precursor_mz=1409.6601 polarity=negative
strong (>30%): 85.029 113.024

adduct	[M-H]-
formula	C66H106O32
precursor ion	C66H105O32-
fragments	113.024 C5H5O3-; 85.029 C4H5O2-
diagnostic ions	113.024 = hexuronic-acid or hexose ring fragment
class	Lipids and lipid-like molecules > Prenol lipids > Terpene glycosides
groups	carboxylic acid; ester; alcohol; glycoside
smiles	CC1OC(OC2C(C)OC(OC3C(OC(=O)C45CCC(C)(C)CC4C4=CCC6C7(C)CCC(OC8OC(C(=O)O)C(O)C(O)C8OC8OC(CO)C(O)C(OC9OC(C)C(O)C(O)C9O)C8O)C(C)(CO)C7CCC6(C)C4(C)CC5)OC(CO)C(O)C3O)C(O)C2O)C(O)C(O)C1O
instrument	Orbitrap ID-X
collision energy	NCE 60
